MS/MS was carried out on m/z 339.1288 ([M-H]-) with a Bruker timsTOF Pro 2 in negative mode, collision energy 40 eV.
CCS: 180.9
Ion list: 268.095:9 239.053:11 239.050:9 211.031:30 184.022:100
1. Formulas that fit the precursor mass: C18H20N4OS (+0.9 ppm), C9H21ClN8O4 (-4.0 ppm), C23H17FN2 (-4.4 ppm), C13H26FN2O3PS (-7.4 ppm), C18H25FOS2 (+8.8 ppm); 61 CHNOPSFCl formulas within 10 ppm
2. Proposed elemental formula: C18H20N4OS
3. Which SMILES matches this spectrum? CCNC(=O)CN(CC)c1ncnc2sc(-c3ccccc3)cc12
4. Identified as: N-ethyl-2-[ethyl({6-phenylthieno[2,3-d]pyrimidin-4-yl})amino]acetamide
